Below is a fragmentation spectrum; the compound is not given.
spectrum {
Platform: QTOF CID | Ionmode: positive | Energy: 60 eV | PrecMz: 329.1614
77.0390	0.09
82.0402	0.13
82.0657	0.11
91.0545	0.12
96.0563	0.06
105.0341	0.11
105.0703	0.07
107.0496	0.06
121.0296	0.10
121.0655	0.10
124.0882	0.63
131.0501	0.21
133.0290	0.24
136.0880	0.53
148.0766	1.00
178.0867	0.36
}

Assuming [M+H]+, what neutral mass results? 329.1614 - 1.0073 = 328.1541 Da.
Only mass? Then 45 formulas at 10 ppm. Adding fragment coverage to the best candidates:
C10H20N10OS -0.3 ppm, 100%
C14H21FN4O4 -1.7 ppm, 100%
C17H20N4O3 +1.8 ppm, 100%
Tied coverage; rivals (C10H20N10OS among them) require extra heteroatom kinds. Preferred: C17H20N4O3, +1.8 ppm, RDBE 10.
Fragments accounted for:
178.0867 C10H12NO2+, loss of C7H9N3O
148.0766 C9H10NO+, loss of C8H11N3O2
136.0880 C7H10N3+, loss of C10H11NO3
133.0290 C8H5O2+, loss of C9H16N4O
131.0501 C9H7O+, loss of C8H14N4O2
124.0882 C6H10N3+, loss of C11H11NO3
82.0402 C3H4N3+, loss of C14H17NO3
Each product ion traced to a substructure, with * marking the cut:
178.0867 *C(=O)C1c2ccccc2OCCN1*
148.0766 *C1c2ccccc2OCCN1*
136.0880 *Cc1nnc2n1CCCC2
133.0290 *c1ccccc1C(*)C(=O)O
Taken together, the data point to O=C(O)C1c2ccccc2OCCN1Cc1nnc2n1CCCC2 (C17H20N4O3).
